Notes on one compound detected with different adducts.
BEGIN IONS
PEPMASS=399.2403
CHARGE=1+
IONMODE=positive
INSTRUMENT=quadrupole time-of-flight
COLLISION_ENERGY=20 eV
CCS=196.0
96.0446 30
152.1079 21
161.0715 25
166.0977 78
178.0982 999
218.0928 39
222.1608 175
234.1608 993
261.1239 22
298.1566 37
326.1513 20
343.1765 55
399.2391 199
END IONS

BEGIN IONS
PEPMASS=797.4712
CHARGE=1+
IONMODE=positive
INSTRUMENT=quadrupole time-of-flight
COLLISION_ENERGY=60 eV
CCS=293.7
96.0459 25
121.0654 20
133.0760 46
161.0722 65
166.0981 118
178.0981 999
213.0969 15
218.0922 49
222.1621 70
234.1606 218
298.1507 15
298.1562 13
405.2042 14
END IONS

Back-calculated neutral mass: 398.2330 from 399.2403 as [M+H]+, 398.2320 from 797.4712 as [2M+H]+.
Q: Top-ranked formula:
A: C22H30N4O3
Q: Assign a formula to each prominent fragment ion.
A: from the [2M+H]+ precursor, 234.1606 C13H20N3O+; 222.1621 C12H20N3O+; 178.0981 C9H12N3O+; 166.0981 C8H12N3O+; 161.0722 C9H9N2O+
Q: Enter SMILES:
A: Cc1ccccc1OCC(=O)NCC1CC(=O)N(C(C)(C)C)C1c1cnn(C)c1
